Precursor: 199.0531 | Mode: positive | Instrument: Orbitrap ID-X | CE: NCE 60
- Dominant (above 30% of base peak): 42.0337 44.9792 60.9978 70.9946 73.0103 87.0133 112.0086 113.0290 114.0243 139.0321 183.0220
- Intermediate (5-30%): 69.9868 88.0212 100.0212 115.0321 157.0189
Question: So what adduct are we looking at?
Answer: [M+H]+
Question: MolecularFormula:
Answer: C8H10N2O2S
Question: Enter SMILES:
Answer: OC(=O)c1sc(NC2CC2)nc1C
